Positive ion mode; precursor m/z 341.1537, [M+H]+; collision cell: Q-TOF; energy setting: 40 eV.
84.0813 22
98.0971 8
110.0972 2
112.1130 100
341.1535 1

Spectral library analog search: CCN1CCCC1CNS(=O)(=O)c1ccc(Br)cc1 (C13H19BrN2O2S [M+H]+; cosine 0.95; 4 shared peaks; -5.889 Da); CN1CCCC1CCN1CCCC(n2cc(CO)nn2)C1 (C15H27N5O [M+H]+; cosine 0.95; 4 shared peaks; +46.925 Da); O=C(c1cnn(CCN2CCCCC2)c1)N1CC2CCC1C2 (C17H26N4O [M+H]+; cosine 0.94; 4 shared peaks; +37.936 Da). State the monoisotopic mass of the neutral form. 340.1457. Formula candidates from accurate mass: C16H24N2O4S (+2.2 ppm), C11H22ClF5N4 (+3.3 ppm), C11H25ClN6O2S (+4.7 ppm), C14H23F3N2O2S (+9.4 ppm); 60 CHNOPSFCl formulas within 10 ppm. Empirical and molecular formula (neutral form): C16H24N2O4S. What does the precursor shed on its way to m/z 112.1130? C9H11NO4S. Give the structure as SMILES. CCN1CCCC1CN(C)S(=O)(=O)c1cccc2c1OCCO2.
